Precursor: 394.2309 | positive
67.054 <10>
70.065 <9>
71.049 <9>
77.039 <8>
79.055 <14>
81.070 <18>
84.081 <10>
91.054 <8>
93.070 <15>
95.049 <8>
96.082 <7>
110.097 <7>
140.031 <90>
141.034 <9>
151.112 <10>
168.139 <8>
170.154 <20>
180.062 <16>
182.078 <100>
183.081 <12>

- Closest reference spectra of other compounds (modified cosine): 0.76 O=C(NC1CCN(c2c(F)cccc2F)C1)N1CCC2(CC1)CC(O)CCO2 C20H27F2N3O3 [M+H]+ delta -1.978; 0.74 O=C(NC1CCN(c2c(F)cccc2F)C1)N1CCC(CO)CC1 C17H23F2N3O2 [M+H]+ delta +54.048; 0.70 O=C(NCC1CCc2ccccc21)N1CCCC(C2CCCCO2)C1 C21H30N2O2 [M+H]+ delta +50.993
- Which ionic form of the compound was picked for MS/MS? [M+H]+
- Identify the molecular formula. C21H29F2N3O2
- Can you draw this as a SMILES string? N(C(=O)N1CCCC(C2CCCCO2)C1)C1CCN(c2c(F)cccc2F)C1
- Which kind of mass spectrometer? Bruker timsTOF Pro 2
- Which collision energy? 60 eV
- Collision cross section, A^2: 191.9
